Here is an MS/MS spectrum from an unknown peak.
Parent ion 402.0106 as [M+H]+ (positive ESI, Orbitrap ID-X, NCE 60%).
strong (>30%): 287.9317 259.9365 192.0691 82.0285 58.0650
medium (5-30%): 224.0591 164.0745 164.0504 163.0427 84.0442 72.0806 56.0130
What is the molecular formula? C14H13FIN3O2
Give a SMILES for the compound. c1c(I)ccc(-n2c(NC)cc(=O)n(C3CC3)c2=O)c1F
